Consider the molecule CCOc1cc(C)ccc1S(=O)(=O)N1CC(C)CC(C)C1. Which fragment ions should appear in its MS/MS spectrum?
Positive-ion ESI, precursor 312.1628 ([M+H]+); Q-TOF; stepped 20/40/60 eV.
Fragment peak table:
77.0387 : 402 C6H5+ | 79.0543 : 171 C6H7+ | 91.0545 : 55 C7H7+ | 98.0967 : 53 C6H12N+ | 107.0495 : 1000 C7H7O+ | 112.1126 : 200 C7H14N+ | 123.0445 : 134 | 135.0811 : 273 C9H11O+ | 151.0760 : 121 | 199.0433 : 833 C9H11O3S+ | 201.0409 : 48 | 312.1633 : 319 C16H26NO3S+
CCS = 171.7
